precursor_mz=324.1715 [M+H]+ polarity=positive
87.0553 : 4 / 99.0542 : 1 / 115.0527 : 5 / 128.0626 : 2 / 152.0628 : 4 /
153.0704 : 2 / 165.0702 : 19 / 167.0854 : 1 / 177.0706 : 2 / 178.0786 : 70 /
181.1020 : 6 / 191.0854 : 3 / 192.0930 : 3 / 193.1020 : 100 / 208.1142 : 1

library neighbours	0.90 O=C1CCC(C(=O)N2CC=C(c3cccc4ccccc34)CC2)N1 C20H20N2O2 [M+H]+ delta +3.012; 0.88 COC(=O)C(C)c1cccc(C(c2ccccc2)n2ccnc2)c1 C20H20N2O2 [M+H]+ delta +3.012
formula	C19H21N3O2
fragments	193.1020 C15H13+, 178.0786 C14H10+, 165.0702 C13H9+
rdbe	11
smiles	CC(NC(N)=O)C(=O)N1CC=C(c2cccc3ccccc23)CC1
instrument	Bruker timsTOF Pro 2
collision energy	40 eV
ccs	184.9
